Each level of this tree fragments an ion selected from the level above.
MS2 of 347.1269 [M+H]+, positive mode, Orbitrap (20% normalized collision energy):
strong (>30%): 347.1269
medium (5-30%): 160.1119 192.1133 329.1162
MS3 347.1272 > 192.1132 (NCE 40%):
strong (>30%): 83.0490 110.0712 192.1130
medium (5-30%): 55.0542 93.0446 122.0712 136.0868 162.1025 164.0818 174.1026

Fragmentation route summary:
C17H20ClN4O2+ -(C7H6ClNO)-> C10H14N3O+
formula: C17H19ClN4O2
smiles: Cc1nccc(NC2COCCC2NC(=O)c2ccc(Cl)cc2)n1
name: 4-chloro-N-[(3S,4S)-3-[(2-methylpyrimidin-4-yl)amino]oxan-4-yl]benzamide
